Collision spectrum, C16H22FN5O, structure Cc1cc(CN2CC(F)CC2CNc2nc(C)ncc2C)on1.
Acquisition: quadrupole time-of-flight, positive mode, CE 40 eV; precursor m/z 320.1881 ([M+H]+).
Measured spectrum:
# ProductMz,Abundance
94.066,9
96.045,100
102.073,18
108.082,4
114.072,38
124.088,23
128.088,11
136.086,14
137.095,9
138.103,5
156.083,4
162.104,4
169.115,7
188.119,8
197.109,83
320.189,5
